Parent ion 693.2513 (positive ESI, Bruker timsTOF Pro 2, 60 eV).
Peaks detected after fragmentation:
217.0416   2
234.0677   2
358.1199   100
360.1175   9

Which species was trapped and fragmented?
[2M+Na]+
exact_mass_neutral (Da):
335.1304
Molecular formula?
C16H21N3O3S
Proposed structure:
CC(C)c1nnc(C2CN(C(=O)C(C)c3ccsc3)CCO2)o1
